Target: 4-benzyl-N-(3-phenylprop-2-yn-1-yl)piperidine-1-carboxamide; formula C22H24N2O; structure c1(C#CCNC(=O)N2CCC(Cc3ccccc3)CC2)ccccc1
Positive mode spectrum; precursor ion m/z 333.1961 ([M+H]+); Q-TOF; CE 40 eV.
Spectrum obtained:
moz <- c(91.0543, 117.0702, 202.1233, 131.0859, 157.1018, 159.1171, 201.1399, 129.0704, 174.1284, 105.0701, 81.0699, 145.1020)
abundance <- c(100, 37, 33, 9, 9, 8, 6, 5, 4, 4, 3, 3)
CCS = 189.3
